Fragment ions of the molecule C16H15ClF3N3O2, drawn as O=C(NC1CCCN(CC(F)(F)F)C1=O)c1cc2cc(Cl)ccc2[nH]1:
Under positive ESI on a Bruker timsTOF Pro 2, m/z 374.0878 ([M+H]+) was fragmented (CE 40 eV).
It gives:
123.0002 | 5
150.0112 | 12
152.0688 | 10
178.0061 | 100
195.0745 | 3
197.0903 | 3
223.0699 | 3
